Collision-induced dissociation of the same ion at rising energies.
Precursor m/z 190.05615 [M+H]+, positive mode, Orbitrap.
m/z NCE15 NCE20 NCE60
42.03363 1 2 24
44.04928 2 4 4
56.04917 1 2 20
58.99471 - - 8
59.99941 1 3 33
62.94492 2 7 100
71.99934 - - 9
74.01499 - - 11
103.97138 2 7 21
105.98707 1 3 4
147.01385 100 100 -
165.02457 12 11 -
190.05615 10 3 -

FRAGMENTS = 147.01385 C4H8N2PS+; 103.97138 C2H3NPS+; 42.03363 C2H4N+
FORMULA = C6H12N3PS
SMILES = S=P(N1CC1)(N1CC1)N1CC1
NAME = thiotepa
